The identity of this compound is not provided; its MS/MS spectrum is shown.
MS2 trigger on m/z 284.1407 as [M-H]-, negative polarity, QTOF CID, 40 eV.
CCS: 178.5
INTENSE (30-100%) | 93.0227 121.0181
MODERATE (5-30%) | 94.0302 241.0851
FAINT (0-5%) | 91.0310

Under [M-H]-, neutral M equals 284.1407 + 1.0073 = 285.1480 Da.
22 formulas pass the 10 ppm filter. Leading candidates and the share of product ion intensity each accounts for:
C16H19N3O2 +0.9 ppm, 100%
C13H20FN3O3 -3.1 ppm, 97%
C14H24NO3P -4.9 ppm, 100%
C15H24ClNO2 -5.5 ppm, 100%
Fragment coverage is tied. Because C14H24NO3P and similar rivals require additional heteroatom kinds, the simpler C16H19N3O2 is chosen (+0.9 ppm; RDBE 9).
How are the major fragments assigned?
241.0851 C13H11N3O2-, loss of C3H7
121.0181 C6H3NO2-, loss of C10H15N2
94.0302 C5H4NO-, loss of C11H14N2O
93.0227 C5H3NO-, loss of C11H15N2O
91.0310 C5H3N2-, loss of C11H15NO2
Assign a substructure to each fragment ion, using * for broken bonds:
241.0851 *C(NC(=O)c1ccc(O)nc1)c1ncccc1C
121.0181 *C(=O)c1ccc(O)nc1
94.0302 *c1ccc(O)nc1
93.0227 *c1ccc(O)nc1
The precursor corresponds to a C16H19N3O2 species with structure Cc1cccnc1C(NC(=O)c1ccc(O)nc1)C(C)C.
